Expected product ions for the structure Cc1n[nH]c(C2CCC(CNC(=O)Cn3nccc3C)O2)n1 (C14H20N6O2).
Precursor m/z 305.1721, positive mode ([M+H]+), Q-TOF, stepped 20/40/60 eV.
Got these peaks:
over 30%:
95.061 [C5H7N2+],148.087 [C8H10N3+],183.125 [C8H15N4O+],305.173 [C14H21N6O2+]
5 to 30%:
80.050 [C5H6N+],112.051 [C4H6N3O+],122.072 [C6H8N3+],123.056 [C6H7N2O+],165.114 [C8H13N4+],166.099 [C8H12N3O+],287.162 [C14H19N6O+]
up to 5%:
84.056 [C3H6N3+],92.050 [C6H6N+],107.061 [C6H7N2+],110.072 [C5H8N3+],124.088 [C6H10N3+],136.088 [C7H10N3+],138.103 [C7H12N3+],140.082 [C6H10N3O+]
